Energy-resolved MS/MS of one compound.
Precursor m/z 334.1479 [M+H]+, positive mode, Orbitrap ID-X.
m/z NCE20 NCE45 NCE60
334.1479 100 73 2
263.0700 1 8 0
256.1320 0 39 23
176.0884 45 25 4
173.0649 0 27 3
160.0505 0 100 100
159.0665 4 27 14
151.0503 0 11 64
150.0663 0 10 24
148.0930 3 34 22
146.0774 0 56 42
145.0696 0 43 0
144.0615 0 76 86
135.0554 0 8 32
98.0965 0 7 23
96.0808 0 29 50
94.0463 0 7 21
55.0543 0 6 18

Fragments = 256.1320 C14H16N4O+, 159.0665 C8H7N4+, 150.0663 C7H8N3O+, 148.0930 C7H12F2N+, 146.0774 C7H10F2N+, 135.0554 C7H7N2O+, 98.0965 C6H12N+, 96.0808 C6H10N+
Formula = C16H17F2N5O
Smiles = FC(F)CN1CCC(c2nc(-c3ccn4cncc4c3)no2)CC1
Name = 1-(2,2-difluoroethyl)-4-(3-{imidazo[1,5-a]pyridin-7-yl}-1,2,4-oxadiazol-5-yl)piperidine
